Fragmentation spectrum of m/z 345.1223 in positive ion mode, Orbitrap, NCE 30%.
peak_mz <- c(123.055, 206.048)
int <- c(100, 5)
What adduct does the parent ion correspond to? [M+H]+. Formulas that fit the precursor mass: C16H17ClN6O (-0.6 ppm), C12H26FN2O2PS2 (-2.1 ppm), C12H24O9S (+2.7 ppm), C15H21ClF4O2 (-4.6 ppm); 41 CHNOPSFCl formulas within 5 ppm. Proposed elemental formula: C16H17ClN6O. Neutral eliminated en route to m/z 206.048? C6H9N3O. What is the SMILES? Cc1nn(C)cc1C(=O)NCCc1nc(-c2ccc(Cl)cc2)n[nH]1.
